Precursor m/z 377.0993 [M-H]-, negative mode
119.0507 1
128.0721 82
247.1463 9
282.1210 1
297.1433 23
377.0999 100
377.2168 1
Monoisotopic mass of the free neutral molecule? 378.1061
Which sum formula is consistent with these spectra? C15H20F2N2O5S
Assigned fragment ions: 128.0721 C6H10NO2-
The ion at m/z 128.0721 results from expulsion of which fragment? C9H9F2NO3S
What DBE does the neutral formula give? 6
Which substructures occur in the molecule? carboxylic acid, sulfonamide, benzene ring, piperidine
Structure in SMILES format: C(F)(F)Oc1cccc(C(C)NS(=O)(=O)N2CCC(C(=O)O)CC2)c1
MS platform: Bruker timsTOF Pro 2
CE: stepped 20/40/60 eV
CCS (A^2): 175.3
